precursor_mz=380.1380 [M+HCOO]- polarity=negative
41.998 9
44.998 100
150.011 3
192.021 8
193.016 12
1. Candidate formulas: C17H22ClN3O2 (-0.8 ppm), C12H19F2N5O4 (-2.1 ppm), C9H19FN9O2P (+4.4 ppm); 22 CHNOPSFCl formulas within 5 ppm
2. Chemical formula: C17H22ClN3O2
3. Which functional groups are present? lactam; urea; benzene ring; piperidine; aryl chloride
4. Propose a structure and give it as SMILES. CC1CCCN(C(=O)NC2CC(=O)N(c3ccc(Cl)cc3)C2)C1
5. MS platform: Orbitrap ID-X
6. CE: NCE 60%
